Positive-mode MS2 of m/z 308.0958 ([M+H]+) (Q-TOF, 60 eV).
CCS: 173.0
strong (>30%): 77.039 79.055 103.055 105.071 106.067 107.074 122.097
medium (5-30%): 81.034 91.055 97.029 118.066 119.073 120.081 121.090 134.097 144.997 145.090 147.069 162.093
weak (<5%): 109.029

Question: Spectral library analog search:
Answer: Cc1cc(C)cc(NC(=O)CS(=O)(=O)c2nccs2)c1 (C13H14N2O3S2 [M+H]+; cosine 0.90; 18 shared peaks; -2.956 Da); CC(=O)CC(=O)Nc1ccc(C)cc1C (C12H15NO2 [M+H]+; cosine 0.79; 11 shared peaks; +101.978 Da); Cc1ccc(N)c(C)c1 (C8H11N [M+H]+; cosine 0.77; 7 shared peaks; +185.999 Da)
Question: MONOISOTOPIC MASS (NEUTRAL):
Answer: 307.0878
Question: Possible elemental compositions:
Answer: C15H17NO4S (+2.3 ppm), C7H13F4N5O4 (-6.0 ppm), C7H16ClF2N5O4 (+8.6 ppm), C19H9N5 (+8.9 ppm), C15H14FNO5 (+9.5 ppm); 47 CHNOPSFCl formulas within 10 ppm
Question: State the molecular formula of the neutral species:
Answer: C15H17NO4S
Question: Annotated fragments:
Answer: 122.097 C8H12N+, 107.074 C7H9N+, 105.071 C8H9+
Question: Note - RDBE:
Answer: 8
Question: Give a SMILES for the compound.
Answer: Cc1cc(C)cc(NC(=O)CS(=O)(=O)c2ccoc2C)c1
